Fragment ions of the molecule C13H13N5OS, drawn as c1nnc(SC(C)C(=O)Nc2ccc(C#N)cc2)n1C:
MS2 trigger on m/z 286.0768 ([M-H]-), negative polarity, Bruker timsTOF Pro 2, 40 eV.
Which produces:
• 82.0402 — 30
• 97.0109 — 3
• 114.0137 — 100
• 117.0460 — 11
• 134.0074 — 3
• 171.0566 — 9
• 198.0775 — 4
